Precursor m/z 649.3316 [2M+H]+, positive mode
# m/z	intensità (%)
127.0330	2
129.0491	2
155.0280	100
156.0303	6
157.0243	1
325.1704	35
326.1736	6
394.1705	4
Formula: C15H24N4O2S
Precursor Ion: C30H49N8O4S2+
Rdbe: 6
Smiles: CCNc1ncc(C(=O)NC2CCC(=O)NC2C(C)(C)C)s1
Name: N-[(2S,3R)-2-tert-butyl-6-oxopiperidin-3-yl]-2-(ethylamino)-1,3-thiazole-5-carboxamide
Instrument: Bruker timsTOF Pro 2
Collision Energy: 40 eV
Ccs: 261.4
